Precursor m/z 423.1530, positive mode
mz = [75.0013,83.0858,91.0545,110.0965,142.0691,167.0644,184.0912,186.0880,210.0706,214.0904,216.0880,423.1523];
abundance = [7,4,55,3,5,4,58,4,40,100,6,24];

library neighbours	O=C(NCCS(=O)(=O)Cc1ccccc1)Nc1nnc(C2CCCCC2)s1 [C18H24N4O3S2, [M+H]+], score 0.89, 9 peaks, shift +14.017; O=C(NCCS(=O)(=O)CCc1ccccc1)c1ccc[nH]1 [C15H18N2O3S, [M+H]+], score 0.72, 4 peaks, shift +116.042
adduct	[M+H]+
formula	C19H26N4O3S2
fragments	214.0904 C10H16NO2S+; 210.0706 C9H12N3OS+; 184.0912 C8H14N3S+; 167.0644 C8H11N2S+; 91.0545 C7H7+
smiles	O=C(NCCCS(=O)(=O)Cc1ccccc1)Nc1nnc(C2CCCCC2)s1
instrument	Bruker timsTOF Pro 2
collision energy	stepped 20/40/60 eV
ccs	202.6
